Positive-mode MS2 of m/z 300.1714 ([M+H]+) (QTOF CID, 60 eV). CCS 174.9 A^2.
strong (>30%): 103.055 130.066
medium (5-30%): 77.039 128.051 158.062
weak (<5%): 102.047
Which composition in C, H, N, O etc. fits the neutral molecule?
C17H21N3O2
Proposed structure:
Cn1ccc2c(C(=O)N3CC(NC4CCOC4)C3)cccc21
